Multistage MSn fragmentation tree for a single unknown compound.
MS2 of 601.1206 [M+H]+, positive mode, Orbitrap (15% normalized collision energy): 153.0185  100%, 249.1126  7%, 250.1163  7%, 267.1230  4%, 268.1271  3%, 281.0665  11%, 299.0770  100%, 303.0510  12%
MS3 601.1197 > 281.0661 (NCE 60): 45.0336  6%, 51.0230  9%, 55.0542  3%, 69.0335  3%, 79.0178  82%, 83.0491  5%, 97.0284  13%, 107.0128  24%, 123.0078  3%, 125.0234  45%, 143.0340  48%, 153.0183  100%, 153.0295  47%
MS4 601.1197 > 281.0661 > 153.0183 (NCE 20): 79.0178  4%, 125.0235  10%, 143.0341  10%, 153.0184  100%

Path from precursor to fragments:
C28H25O15+ -(C15H12O8)-> C13H13O7+ -(C6H8O3)-> C7H5O4+
- Formula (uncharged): C28H24O15
- Chemical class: Flavonoid glycosides
- Any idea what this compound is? 3''-Galloylquercitrin
- Deduced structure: CC1OC(Oc2c(-c3ccc(O)c(O)c3)oc3cc(O)cc(O)c3c2=O)C(O)C(OC(=O)c2cc(O)c(O)c(O)c2)C1O
